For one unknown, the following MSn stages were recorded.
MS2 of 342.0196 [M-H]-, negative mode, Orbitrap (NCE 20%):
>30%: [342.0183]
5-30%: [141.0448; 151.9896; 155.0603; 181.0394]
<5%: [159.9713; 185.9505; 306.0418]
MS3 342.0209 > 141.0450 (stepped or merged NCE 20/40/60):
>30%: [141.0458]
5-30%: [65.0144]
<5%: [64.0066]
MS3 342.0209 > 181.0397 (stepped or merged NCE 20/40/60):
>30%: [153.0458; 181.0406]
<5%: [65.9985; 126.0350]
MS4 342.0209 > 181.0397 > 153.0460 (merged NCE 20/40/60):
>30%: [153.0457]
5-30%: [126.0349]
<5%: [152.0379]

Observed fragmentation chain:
C17H10Cl2N3O- -(C8H5Cl2NO)-> C9H5N2-
C17H10Cl2N3O- -(C6H5Cl2N)-> C11H5N2O- -(CO)-> C10H5N2-
Determine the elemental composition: C17H11Cl2N3O. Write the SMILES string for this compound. N#Cc1cn(CC(=O)Nc2cccc(Cl)c2Cl)c2ccccc12.
